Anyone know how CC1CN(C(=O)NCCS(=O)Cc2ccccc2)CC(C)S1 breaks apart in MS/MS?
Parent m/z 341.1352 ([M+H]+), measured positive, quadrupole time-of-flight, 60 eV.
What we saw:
strong (>30%): 91.0544 [C7H7+]
medium (5-30%): 159.0595 [C6H11N2OS+] 127.0871 [C6H11N2O+] 201.1058 [C9H17N2OS+] 117.0120 [C3H5N2OS+] 81.0702 [C6H9+] 73.0106 [C3H5S+] 84.0444 [C4H6NO+] 115.0578 [C6H11S+] 90.0370 [C3H8NS+] 65.0391
weak (<5%): 132.0850 [C6H14NS+] 99.0557 [C4H7N2O+] 79.0542 [C6H7+] 75.0267 [C3H7S+] 118.0205 [C3H6N2OS+]
CCS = 180.3
